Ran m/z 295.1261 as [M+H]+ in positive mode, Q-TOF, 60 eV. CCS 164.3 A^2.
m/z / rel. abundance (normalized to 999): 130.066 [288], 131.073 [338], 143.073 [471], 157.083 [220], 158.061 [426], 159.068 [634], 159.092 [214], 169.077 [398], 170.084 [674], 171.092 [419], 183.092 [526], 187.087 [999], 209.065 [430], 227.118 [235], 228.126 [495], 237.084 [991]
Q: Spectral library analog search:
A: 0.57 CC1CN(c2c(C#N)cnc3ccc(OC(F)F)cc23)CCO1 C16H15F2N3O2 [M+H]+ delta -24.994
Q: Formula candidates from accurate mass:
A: C10H19F5N2S (-0.3 ppm), C18H18N2S (-0.8 ppm), C15H16F2N2O2 (+2.9 ppm), C8H13F3N8O (+8.1 ppm), C14H18N2O5 (-9.3 ppm); 31 CHNOPSFCl formulas within 10 ppm
Q: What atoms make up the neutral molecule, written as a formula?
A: C15H16F2N2O2
Q: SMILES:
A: c1cc(OC(F)F)cc2c(N3CCC(O)C3)cc(C)nc12
